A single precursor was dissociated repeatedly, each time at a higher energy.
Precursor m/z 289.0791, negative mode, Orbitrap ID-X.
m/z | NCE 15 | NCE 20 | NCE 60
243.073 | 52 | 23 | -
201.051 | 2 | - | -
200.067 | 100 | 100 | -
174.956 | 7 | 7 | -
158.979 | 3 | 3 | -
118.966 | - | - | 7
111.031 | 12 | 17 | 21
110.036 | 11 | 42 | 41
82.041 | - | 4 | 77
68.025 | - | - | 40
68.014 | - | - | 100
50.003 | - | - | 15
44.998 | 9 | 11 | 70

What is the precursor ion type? [M+HCOO]-. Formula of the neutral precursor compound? C8H12N4O5. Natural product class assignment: Carbohydrates > Nucleosides > Purine nucleos(t)ides. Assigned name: 5-azacytidine. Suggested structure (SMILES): Nc1ncn(C2OC(CO)C(O)C2O)c(=O)n1.
